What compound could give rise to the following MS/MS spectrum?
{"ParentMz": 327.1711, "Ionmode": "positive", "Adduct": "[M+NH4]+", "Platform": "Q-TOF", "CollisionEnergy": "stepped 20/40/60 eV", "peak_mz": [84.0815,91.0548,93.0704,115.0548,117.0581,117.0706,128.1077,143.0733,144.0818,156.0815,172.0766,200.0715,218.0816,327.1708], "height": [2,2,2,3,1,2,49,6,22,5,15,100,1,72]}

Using [M+NH4]+, the arithmetic 327.1711 - 18.0338 gives 309.1373 Da for M.
Mass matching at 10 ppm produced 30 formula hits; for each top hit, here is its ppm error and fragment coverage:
C10H21FN5O3P +2.2 ppm, 97%
C19H19NO3 +2.5 ppm, 99%
C9H17F2N7O3 +3.8 ppm, 86%
C11H23N3O5S +4.6 ppm, 73%
C10H24N5O2PS -5.0 ppm, 94%
Coverage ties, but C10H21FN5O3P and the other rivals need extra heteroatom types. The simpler C19H19NO3 is right (+2.5 ppm; RDBE 11).
Product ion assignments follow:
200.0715 C12H10NO2+, loss of C7H13NO
172.0766 C11H10NO+, loss of C8H13NO2
156.0815 C11H10N+, loss of C8H13NO3
144.0818 C10H10N+, loss of C9H13NO3
143.0733 C10H9N+, loss of C9H14NO3
115.0548 C9H7+, loss of C10H16N2O3
Product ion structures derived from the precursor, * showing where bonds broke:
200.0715 *NC(=O)CC1(C(*)=O)Cc2ccccc2C1
172.0766 *NC(=O)CC1(*)Cc2ccccc2C1
115.0548 *C1(*)Cc2ccccc2C1
Hence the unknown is c1cc(C)cc(NC(=O)CC2(C(=O)O)Cc3ccccc3C2)c1, corresponding to C19H19NO3.
